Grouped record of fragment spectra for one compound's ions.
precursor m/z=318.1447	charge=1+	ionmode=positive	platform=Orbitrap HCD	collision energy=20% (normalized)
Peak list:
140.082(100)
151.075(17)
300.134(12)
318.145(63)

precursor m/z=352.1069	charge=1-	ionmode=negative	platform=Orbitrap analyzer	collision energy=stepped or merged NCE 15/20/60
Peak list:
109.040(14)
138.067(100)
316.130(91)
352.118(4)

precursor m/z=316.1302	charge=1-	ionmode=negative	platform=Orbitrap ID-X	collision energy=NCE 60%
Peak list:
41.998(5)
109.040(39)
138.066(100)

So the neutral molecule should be 317.1374 from 318.1447 as [M+H]+; 317.1375 from 352.1069 as [M+Cl]-; 317.1375 from 316.1302 as [M-H]-.
FORMULA: C16H19N3O4
FRAGMENTS: from the [M+Cl]- precursor, 316.130 C16H18N3O4-, 109.040 C5H5N2O-
SMILES: COc1ccc(CC(=O)NCc2nc(=O)cc(C)[nH]2)cc1OC
